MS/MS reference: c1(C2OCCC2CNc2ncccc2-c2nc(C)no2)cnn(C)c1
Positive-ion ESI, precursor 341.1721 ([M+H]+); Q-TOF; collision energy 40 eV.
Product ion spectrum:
strong (>30%): 106.029 133.040 148.051 153.103 189.077
medium (5-30%): 78.035 93.045 95.061 121.040 123.092 135.092 165.103
